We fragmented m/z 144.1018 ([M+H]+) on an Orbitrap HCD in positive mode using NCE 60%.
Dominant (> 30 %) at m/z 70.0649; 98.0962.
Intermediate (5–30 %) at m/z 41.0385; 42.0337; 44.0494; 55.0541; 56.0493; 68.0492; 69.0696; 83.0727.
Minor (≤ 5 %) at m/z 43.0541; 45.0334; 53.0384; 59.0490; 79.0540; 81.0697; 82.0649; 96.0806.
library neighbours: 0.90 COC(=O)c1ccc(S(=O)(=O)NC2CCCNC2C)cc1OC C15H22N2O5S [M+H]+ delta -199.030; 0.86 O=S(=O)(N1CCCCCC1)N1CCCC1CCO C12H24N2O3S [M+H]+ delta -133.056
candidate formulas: C7H13NO2 (-0.7 ppm)
formula: C7H13NO2
fragments: 98.0962 C6H12N+, 70.0649 C4H8N+, 56.0493 C3H6N+
neutral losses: CH2O2 (formic acid (or H2O + CO)) to 98.0962
smiles: CC1(C(=O)O)CCCNC1
